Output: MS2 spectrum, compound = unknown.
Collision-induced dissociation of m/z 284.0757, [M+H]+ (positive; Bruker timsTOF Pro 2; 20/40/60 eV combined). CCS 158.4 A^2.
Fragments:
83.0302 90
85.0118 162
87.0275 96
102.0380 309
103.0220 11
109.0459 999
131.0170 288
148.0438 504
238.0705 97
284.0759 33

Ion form [M+H]+; neutral M computed as 284.0757 - 1.0073 = 283.0684.
formula_candidates=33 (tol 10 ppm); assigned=C13H14FNO3S; error=+2.1 ppm; rdbe=7
Fragment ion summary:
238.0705 C12H13FNOS+, loss of formic acid (or H2O + CO) (CH2O2)
148.0438 C5H10NO2S+, loss of C8H5FO
109.0459 C7H6F+, loss of C6H9NO3S; fluorobenzyl
102.0380 C4H8NS+, loss of C9H7FO3
87.0275 C4H7S+, loss of C9H8FNO3
Hit: 3-[2-(4-fluorophenyl)acetamido]thiolane-3-carboxylic acid, C13H14FNO3S, O=C(Cc1ccc(F)cc1)NC1(C(=O)O)CCSC1
